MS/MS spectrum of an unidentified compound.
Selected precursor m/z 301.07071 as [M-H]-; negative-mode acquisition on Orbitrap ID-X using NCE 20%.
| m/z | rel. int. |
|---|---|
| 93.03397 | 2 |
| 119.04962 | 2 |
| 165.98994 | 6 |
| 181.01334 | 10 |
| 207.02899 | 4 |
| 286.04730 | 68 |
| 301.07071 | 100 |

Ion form [M-H]-; neutral M computed as 301.07071 + 1.0073 = 302.0780.
Mass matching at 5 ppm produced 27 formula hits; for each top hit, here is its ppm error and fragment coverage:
C14H16F2O3S -2.8 ppm, 100%
C16H14O6 -3.5 ppm, 100%
C12H10F4N4O -3.6 ppm, 94%
C8H16ClFN4O5 -4.4 ppm, 84%
Rather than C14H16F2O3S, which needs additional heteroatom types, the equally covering C16H14O6 is selected (-3.5 ppm, RDBE 10).
Fragments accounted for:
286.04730 C15H10O6-, loss of a methyl radical (CH3)
207.02899 C10H7O5-, loss of C6H6O
181.01334 C8H5O5-, loss of C8H8O
165.98994 C7H2O5-, loss of C9H11O
Cleavage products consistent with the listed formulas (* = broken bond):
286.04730 *Oc1c(O)cc2c(c1O)C(=O)CC(c1ccc(O)cc1)O2
207.02899 *C1CC(=O)c2c(cc(O)c(OC)c2O)O1
181.01334 *Oc1cc(O)c(OC)c(O)c1C(*)=O
The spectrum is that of 6-Methoxynaringenin, C16H14O6, SMILES COc1c(O)cc2c(c1O)C(=O)CC(c1ccc(O)cc1)O2.
NP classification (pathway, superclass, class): Shikimates and Phenylpropanoids > Flavonoids > Flavanones
